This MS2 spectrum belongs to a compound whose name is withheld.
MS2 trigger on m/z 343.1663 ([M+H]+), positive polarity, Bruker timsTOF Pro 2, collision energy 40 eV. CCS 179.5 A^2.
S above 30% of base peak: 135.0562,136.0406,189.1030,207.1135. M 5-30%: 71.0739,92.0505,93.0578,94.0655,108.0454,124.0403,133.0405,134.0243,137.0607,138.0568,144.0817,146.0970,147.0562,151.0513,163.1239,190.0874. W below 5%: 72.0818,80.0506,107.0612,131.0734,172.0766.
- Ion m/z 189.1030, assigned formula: C11H13N2O+
- Loss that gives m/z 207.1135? C8H8O2
- Composition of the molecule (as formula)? C19H22N2O4
- Report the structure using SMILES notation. COc1ccc2c(c1)OC(C)(C)CN(Cc1ncccc1C(=O)O)C2
